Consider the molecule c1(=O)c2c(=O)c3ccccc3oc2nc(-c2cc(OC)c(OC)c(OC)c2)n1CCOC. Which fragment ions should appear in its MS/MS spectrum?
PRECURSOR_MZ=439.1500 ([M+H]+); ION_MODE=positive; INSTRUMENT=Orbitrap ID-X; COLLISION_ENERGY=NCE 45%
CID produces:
Big peaks, > 30 %: 59.0490,206.0447,381.1077
Mid-size peaks, 5–30 %: 188.0342,320.0789,346.0944,351.0606,365.0765,377.0766,407.1236
Small peaks, ≤ 5 %: 194.0809,335.0657,366.0840,373.0814,391.0919,439.1497
